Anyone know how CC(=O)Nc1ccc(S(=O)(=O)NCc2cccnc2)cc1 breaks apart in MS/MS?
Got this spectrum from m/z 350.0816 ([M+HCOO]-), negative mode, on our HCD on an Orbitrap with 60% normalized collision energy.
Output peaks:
63.9617:169[O2S-] 64.9696:577[HO2S-] 92.0498:256[C6H6N-] 133.0401:77 133.0524:359[C8H7NO-] 134.0601:999[C8H8NO-] 148.0633:148 149.0471:226 161.0708:135 197.0012:167[C7H5N2O3S-] 198.0220:109[C8H8NO3S-] 304.0744:75[C14H14N3O3S-]
